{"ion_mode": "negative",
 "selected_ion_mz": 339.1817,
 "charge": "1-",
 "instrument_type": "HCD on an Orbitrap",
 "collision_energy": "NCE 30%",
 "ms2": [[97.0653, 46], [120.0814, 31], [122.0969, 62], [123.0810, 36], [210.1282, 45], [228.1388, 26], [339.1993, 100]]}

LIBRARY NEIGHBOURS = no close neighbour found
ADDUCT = [M-H]-
CANDIDATE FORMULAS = C19H24N4O2 (-2.8 ppm), C11H26ClFN8O (-3.6 ppm), C13H29ClN4O4 (+3.7 ppm); 19 CHNOPSFCl formulas within 5 ppm
FORMULA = C19H24N4O2
PRECURSOR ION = C19H23N4O2-
FRAGMENTS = 120.0814 C8H10N-, 97.0653 C6H9O-
RDBE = 10
SMILES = C(C(=O)NC1CC1)(c1ccccc1)n1cc(C2(O)CCCCC2)nn1
